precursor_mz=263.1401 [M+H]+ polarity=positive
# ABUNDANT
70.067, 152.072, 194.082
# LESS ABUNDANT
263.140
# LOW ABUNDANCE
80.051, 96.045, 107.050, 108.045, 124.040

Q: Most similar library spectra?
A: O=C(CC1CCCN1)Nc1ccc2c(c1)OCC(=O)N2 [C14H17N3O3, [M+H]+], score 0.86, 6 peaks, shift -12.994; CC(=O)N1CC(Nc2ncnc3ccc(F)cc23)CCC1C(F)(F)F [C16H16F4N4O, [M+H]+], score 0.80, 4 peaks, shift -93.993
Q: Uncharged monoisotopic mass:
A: 262.1317
Q: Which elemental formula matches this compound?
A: C14H18N2O3
Q: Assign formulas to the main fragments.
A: 194.082 C10H12NO3+, 152.072 C8H10NO2+, 70.067 C4H8N+
Q: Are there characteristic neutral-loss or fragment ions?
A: 70.067 = pyrrolinium (proline/pyrrolidine immonium)
Q: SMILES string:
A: c1ccc2c(c1NC(=O)CC1CCCN1)OCCO2
Q: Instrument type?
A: Bruker timsTOF Pro 2
Q: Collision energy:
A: 20/40/60 eV combined
